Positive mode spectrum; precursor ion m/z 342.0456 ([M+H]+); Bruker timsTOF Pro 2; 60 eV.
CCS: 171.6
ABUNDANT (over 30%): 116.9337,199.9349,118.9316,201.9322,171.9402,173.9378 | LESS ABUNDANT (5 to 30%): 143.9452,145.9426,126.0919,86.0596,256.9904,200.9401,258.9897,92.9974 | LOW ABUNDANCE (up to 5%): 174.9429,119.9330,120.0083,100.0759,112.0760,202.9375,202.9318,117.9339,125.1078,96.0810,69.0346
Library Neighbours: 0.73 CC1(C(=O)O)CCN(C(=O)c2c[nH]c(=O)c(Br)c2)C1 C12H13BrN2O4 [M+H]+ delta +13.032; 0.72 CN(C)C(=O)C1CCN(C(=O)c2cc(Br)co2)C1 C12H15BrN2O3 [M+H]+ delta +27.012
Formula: C13H16BrN3O3
Groups: amide; lactam; pyridine; piperazine; aryl bromide
Smiles: CN1CCN(C(=O)c2c[nH]c(=O)c(Br)c2)C(C)(C)C1=O
